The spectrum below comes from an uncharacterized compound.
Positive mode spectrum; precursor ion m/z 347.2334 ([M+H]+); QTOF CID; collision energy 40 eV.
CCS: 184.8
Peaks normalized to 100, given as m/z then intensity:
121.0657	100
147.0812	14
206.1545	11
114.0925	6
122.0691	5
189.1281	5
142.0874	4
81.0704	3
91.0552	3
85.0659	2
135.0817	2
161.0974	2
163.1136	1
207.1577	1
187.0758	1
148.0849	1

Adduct [M+H]+ -> M = 347.2334 - 1.0073 = 346.2261 Da
Accurate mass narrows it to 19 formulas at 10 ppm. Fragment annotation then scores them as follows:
C20H30N2O3 +1.4 ppm, 99%
C14H31N6O2P +4.4 ppm, 90%
C16H26N8O +9.1 ppm, 95%
C20H30N2O3 is favoured by the fragmentation data (+1.4 ppm; RDBE 7).
Consistent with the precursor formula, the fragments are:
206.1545 C13H20NO+, loss of C7H11NO2
189.1281 C13H17O+, loss of C7H14N2O2
147.0812 C10H11O+, loss of C10H20N2O2
142.0874 C7H12NO2+, loss of C13H19NO
121.0657 C8H9O+, loss of C12H22N2O2
114.0925 C6H12NO+, loss of C14H19NO2
Identified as c1cc(OC)ccc1C1CCCCCN1C(=O)CNC(=O)C(C)(C)C (molecular formula C20H30N2O3).
